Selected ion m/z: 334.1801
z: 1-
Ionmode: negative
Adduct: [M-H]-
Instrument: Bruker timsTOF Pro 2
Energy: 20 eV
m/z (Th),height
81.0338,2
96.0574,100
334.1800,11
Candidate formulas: C15H22FN7O (+1.2 ppm), C15H30NO5P (+3.6 ppm), C17H28F3NS (-6.2 ppm), C17H31ClFNS (+7.2 ppm), C15H27F2N3OS (+9.2 ppm); 26 CHNOPSFCl formulas within 10 ppm. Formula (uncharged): C15H22FN7O. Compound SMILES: Cn1cc(CN2CC(F)CC2CNC(=O)Nc2ccnn2C)cn1.
